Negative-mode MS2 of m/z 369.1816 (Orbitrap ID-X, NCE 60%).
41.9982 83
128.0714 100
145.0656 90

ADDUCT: [M-H]-
FORMULA: C21H26N2O4
FRAGMENTS: 145.0656 C10H9O-; 128.0714 C6H10NO2-; 41.9982 CNO-
SMILES: Cc1cc2occ(C(=O)NC3CC(N(CC(=O)O)CC4CC4)C3)c2cc1C
